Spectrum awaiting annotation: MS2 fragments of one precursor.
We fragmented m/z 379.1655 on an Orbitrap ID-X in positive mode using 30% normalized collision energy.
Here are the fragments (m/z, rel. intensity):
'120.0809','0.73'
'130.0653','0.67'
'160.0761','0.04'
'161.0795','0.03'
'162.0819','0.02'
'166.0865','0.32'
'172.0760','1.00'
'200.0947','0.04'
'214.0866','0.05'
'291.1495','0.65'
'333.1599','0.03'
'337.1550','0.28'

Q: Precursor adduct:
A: [M+H]+
Q: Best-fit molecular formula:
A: C22H22N2O4
Q: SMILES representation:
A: CC(=O)c1cn(CCC(=O)NC(Cc2ccccc2)C(=O)O)c2ccccc12
Q: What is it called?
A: EiM08-13451
